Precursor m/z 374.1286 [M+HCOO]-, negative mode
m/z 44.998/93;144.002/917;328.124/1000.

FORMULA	C15H21ClFN3O2
FRAGMENTS	328.124 C15H20ClFN3O2-, 144.002 C6H4ClFN-
SMILES	C1(CNC(=O)Nc2ccc(F)c(Cl)c2)CCN(CCOC)C1
INSTRUMENT	Orbitrap ID-X
COLLISION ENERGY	NCE 20
